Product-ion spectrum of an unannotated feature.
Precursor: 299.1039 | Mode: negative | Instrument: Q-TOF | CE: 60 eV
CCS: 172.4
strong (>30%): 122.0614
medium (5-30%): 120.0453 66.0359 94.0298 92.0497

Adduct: [M-H]-
Formula: C16H16N2O4
Groups: carboxylic acid; amide; benzene ring
Smiles: o1nc(C(=O)N(CC(=O)O)c2ccccc2)c2c1CCCC2
